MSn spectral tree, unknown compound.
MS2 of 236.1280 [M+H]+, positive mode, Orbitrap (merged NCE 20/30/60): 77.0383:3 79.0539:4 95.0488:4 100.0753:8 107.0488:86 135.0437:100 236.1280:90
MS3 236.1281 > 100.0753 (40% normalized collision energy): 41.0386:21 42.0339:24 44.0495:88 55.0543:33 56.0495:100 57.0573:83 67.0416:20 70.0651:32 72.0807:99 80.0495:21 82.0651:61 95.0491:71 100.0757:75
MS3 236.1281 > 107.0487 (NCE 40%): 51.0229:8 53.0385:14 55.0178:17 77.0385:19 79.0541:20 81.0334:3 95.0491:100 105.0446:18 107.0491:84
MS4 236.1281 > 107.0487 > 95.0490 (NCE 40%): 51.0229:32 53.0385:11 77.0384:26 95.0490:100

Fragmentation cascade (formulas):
C13H18NO3+ -(C8H8O2)-> C5H10NO+
C13H18NO3+ -(C6H11NO2)-> C7H7O+ -(C)-> C6H7O+
FORMULA	C13H17NO3
SMILES	c1cc(C(=O)O)ccc1CN1CCOC(C)C1
